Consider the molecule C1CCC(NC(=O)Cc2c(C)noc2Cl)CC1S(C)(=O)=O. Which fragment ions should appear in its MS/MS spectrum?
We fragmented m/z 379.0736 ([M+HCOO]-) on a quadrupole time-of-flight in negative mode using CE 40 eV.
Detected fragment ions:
63.964 16
78.986 29
149.094 11
190.088 60
217.096 28
217.100 35
270.081 36
297.091 100
CCS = 184.2
